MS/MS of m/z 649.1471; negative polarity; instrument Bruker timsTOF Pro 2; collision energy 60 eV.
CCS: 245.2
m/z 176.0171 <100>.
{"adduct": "[2M-H]-", "formula": "C18H15NO3S", "smiles": "O=C(NCC(C(=O)O)c1ccccc1)c1ccc2sccc2c1"}
